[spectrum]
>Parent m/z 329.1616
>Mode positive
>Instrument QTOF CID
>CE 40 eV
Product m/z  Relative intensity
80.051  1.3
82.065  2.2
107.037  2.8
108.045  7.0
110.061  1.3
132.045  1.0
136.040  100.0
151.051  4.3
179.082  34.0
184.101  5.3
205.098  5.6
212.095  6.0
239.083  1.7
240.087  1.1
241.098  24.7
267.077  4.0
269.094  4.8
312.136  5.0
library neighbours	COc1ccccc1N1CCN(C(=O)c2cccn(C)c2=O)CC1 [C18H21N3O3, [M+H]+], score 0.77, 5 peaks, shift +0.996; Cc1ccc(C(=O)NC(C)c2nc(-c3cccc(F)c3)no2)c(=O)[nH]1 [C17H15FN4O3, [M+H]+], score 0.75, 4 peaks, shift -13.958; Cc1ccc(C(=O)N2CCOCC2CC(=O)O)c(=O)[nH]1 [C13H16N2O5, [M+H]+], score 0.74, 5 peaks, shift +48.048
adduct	[M+H]+
neutral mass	328.1535
candidate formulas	C12H23F3N4OS (-0.4 ppm), C17H20N4O3 (+2.4 ppm), C11H22F2N4O5 (-4.6 ppm), C12H26FN2O5P (-6.1 ppm), C14H26F2O4S (+7.1 ppm); 44 CHNOPSFCl formulas within 10 ppm
formula	C17H20N4O3
precursor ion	C17H21N4O3+
smiles	c1c(C(N)=O)cn(C)c1C(=O)Nc1ccc(CC(=O)N(C)C)cc1
